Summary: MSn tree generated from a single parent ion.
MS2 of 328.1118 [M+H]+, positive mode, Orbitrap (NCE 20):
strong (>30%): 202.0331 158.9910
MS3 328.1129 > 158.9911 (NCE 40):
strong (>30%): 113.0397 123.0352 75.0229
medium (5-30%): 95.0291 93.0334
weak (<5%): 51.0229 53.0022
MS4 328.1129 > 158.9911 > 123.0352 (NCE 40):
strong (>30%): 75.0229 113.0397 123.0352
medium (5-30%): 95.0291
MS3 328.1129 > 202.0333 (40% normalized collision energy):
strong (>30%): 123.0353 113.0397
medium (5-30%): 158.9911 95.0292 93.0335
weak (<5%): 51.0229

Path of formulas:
C14H19FN3O3S+ -(C8H15N3O)-> C6H4FO2S+
C14H19FN3O3S+ -(C6H10N2O)-> C8H9FNO2S+
formula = C14H18FN3O3S
smiles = CN(Cc1noc(C(C)(C)C)n1)S(=O)(=O)c1ccc(F)cc1
name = N-[(5-tert-butyl-1,2,4-oxadiazol-3-yl)methyl]-4-fluoro-N-methylbenzene-1-sulfonamide
